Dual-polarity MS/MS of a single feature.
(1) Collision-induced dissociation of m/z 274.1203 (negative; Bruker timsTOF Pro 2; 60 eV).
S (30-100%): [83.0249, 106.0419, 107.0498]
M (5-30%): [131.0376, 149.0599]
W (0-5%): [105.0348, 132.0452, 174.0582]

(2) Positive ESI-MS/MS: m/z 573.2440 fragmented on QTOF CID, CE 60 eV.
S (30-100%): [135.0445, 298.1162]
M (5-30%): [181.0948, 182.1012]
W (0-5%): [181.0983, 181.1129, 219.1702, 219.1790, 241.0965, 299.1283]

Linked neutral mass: 275.1276 from 274.1203 as [M-H]-; 275.1274 from 573.2440 as [2M+Na]+
1. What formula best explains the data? C14H17N3O3
2. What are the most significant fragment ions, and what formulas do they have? from the [M-H]- precursor, 132.0452 C8H6NO-; 131.0376 C8H5NO-; 107.0498 C7H7O-; 106.0419 C5H4N3-; 83.0249 C3H3N2O-
3. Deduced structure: Cc1nc(C(C)(C)NC(=O)c2ccc(C)c(O)c2)no1
